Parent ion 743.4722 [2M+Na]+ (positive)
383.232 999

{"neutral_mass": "360.2413", "formula": "C21H32N2O3", "instrument": "Bruker timsTOF Pro 2", "collision_energy": "20/40/60 eV combined", "ccs": "257.5"}
